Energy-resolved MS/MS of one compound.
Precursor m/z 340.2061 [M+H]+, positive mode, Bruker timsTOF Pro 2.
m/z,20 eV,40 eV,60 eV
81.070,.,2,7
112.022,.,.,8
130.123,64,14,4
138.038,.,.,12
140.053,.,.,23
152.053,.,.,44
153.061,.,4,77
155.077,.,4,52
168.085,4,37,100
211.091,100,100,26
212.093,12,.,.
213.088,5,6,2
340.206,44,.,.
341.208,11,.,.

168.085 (C9H14NS+) becomes the base peak at high energy, while 211.091 (C10H15N2OS+) holds that role at low energy.
Q: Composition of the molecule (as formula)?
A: C17H29N3O2S
Q: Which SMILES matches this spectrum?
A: CN(CC1CCCCO1)C(=O)NCCc1nc(C(C)(C)C)cs1
